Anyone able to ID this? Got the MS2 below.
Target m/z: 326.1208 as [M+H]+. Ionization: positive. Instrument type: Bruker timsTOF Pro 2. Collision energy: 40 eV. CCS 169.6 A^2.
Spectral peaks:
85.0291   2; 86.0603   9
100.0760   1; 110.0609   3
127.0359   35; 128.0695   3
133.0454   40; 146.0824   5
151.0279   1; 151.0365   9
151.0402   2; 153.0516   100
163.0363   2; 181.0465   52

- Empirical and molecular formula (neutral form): C16H17F2NO4
- Structure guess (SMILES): O=C(O)CC1CN(C(=O)C2CC2c2cc(F)ccc2F)CCO1
- Molecule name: 2-{4-[2-(2,5-difluorophenyl)cyclopropanecarbonyl]morpholin-2-yl}acetic acid
